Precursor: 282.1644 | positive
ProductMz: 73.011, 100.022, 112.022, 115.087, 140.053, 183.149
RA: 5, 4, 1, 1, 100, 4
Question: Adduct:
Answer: [M+H]+
Question: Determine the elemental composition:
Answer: C14H23N3OS
Question: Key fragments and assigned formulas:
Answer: 183.149 C10H19N2O+; 140.053 C7H10NS+; 100.022 C4H6NS+
Question: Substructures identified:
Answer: amide, secondary amine, thiazole
Question: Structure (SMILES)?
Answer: Cc1cnc(C(C)(C)NCC(=O)NC2CCCC2)s1
Question: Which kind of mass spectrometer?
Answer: Bruker timsTOF Pro 2
Question: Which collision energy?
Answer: 40 eV
Question: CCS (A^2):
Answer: 169.9
